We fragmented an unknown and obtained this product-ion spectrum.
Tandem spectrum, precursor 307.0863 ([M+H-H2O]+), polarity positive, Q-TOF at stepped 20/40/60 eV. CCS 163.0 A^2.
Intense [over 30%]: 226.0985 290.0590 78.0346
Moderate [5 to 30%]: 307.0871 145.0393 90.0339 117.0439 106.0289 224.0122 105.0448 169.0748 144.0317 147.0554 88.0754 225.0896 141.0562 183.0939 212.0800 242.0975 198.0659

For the [M+H-H2O]+ case the neutral comes to 307.0863 + 17.0033 = 324.0896 Da.
How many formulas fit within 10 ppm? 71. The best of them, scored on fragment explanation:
C13H16N4O4S +1.1 ppm, 98%
C13H14ClFN6O -1.8 ppm, 100%
C10H17FN4O5S -2.4 ppm, 96%
Equal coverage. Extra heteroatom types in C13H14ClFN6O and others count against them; C13H16N4O4S stands (+1.1 ppm, RDBE 8).
Peak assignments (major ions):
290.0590 C13H12N3O3S+, loss of ammonia (H3N)
226.0985 C13H12N3O+, loss of H3NO2S
224.0122 C8H6N3O3S+, loss of C5H9N
145.0393 C8H5N2O+, loss of C5H10N2O2S
117.0439 C7H5N2+, loss of C6H10N2O3S
90.0339 C6H4N+, loss of C7H11N3O3S
78.0346 C5H4N+, loss of C8H11N3O3S
Suggested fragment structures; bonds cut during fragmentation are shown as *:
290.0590 *C(CNC(=O)c1nc(S(*)(=O)=O)c2ccccn12)C1CC1
226.0985 *c1nc(C(=O)NCC(*)C2CC2)n2ccccc12
224.0122 *C(=O)c1nc(S(N)(=O)=O)c2ccccn12
145.0393 *C(=O)c1nc(*)c2ccccn12
The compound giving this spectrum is N-(2-cyclopropyl-2-hydroxyethyl)-1-sulfamoylimidazo[1,5-a]pyridine-3-carboxamide, C13H16N4O4S, SMILES NS(=O)(=O)c1nc(C(=O)NCC(O)C2CC2)n2ccccc12.
